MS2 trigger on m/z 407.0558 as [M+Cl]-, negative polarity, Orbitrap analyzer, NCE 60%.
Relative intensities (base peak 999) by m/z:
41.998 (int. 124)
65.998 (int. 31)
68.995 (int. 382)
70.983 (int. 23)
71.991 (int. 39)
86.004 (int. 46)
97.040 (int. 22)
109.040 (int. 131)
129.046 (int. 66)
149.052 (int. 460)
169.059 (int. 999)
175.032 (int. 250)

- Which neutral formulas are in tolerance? C15H15F3N4O2S (-1.0 ppm), C13H18F2O10 (-1.1 ppm), C10H16ClF3N8S (+1.3 ppm), C12H22ClFN4O2S2 (+1.9 ppm), C10H13FN10O3S (-3.5 ppm); 78 CHNOPSFCl formulas within 5 ppm
- Which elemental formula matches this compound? C15H15F3N4O2S
- What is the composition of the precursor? C15H15ClF3N4O2S-
- Sum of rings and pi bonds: 9
- Structure, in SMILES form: CC(NC(=O)Nc1csnc1-c1ccccc1)C(=O)NCC(F)(F)F
- Identify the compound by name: 2-{[(3-phenyl-1,2-thiazol-4-yl)carbamoyl]amino}-N-(2,2,2-trifluoroethyl)propanamide
